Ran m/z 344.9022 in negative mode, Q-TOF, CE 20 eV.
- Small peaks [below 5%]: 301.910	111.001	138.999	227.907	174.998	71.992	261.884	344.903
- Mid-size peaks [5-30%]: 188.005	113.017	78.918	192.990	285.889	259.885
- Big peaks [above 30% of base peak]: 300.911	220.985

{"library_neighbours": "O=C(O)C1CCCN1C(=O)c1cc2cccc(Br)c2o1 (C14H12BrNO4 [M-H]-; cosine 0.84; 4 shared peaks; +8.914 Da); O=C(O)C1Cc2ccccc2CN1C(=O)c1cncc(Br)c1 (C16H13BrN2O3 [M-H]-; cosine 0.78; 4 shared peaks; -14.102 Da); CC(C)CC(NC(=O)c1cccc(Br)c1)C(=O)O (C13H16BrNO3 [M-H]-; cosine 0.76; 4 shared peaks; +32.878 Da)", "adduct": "[M-H]-", "formula": "C10H7BrN2O3S2", "smiles": "s1c(Br)ccc1C(=O)NCc1nc(C(=O)O)cs1", "name": "2-{[(5-bromothiophen-2-yl)formamido]methyl}-1,3-thiazole-4-carboxylic acid"}
